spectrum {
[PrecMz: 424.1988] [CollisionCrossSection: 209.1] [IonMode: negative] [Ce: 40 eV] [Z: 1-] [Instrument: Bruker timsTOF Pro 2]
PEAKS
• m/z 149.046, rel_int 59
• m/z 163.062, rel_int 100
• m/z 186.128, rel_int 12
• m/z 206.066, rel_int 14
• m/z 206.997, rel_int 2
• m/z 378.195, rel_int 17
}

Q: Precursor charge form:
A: [M+HCOO]-
Q: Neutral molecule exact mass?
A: 379.2008
Q: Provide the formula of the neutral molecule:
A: C21H25N5O2
Q: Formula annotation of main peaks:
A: 378.195 C21H24N5O2-, 163.062 C7H7N4O-, 149.046 C6H5N4O-
Q: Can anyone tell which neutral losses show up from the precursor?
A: CH2O2 (formic acid from the adduct) to 378.195
Q: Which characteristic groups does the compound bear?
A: amide, benzene ring, pyrazole, pyrimidine
Q: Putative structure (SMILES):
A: Cn1ncc2c(=O)n(CC(=O)NC3CC(C)(C)CCc4ccccc43)cnc21
